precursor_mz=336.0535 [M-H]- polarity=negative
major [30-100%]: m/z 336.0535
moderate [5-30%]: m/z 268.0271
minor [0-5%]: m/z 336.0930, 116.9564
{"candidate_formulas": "C10H15F4NO5S (+0.2 ppm), C8H18ClFN3O6P (+0.6 ppm), C18H12ClN3O2 (-3.0 ppm), C10H19Cl2F2N3OS (+4.1 ppm), C9H13F2N7OS2 (+5.0 ppm); 49 CHNOPSFCl formulas within 5 ppm", "formula": "C18H12ClN3O2", "fragments": "268.0271 C14H7ClN3O-", "rdbe": "14", "smiles": "O=C(Nc1ccc(Cl)c(-c2nc3ccccc3[nH]2)c1)c1ccco1", "instrument": "Orbitrap ID-X", "collision_energy": "NCE 20"}
